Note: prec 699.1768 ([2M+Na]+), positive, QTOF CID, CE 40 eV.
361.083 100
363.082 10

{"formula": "C15H18N2O5S"}
